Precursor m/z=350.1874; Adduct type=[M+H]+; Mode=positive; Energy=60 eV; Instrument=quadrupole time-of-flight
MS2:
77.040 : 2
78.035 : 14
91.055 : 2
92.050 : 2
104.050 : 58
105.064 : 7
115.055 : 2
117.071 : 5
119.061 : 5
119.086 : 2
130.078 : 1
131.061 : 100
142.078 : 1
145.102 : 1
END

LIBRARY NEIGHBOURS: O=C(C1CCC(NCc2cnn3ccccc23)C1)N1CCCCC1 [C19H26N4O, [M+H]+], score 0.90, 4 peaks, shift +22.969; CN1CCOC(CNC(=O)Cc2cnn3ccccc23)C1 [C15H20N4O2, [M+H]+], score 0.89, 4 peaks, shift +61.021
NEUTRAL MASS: 349.1790
FORMULA: C21H23N3O2
FRAGMENTS: 131.061 C8H7N2+, 119.061 C7H7N2+, 117.071 C9H9+, 78.035 C5H4N+
SMILES: Cc1ccc(C2(C(=O)NCc3cnn4ccccc34)CCOCC2)cc1
